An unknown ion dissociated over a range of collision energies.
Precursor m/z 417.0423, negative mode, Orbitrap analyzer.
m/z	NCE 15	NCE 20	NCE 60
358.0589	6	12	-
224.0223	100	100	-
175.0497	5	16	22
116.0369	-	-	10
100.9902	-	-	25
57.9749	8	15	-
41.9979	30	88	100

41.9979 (CNO-) becomes the base peak at high energy, while 224.0223 (C9H7ClN3O2-) holds that role at low energy.
adduct: [M-H]-
formula: C18H15ClN4O4S
class: Benzenoids > Benzene and substituted derivatives > N-phenylthioureas
smiles: COC(=O)c1ccc(NC(=S)NC(=O)c2ccc(Cn3cc(Cl)cn3)o2)cc1
